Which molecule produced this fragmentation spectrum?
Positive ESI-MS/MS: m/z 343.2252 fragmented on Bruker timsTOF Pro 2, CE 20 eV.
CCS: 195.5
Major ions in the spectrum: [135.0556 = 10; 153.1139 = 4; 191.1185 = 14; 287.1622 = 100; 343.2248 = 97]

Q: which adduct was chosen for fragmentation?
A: [M+H]+
Q: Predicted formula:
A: C18H26N6O
Q: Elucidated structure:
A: CC(C)(C)n1nc(C(=O)Nc2nnc(C3CCCC3)[nH]2)cc1C1CC1
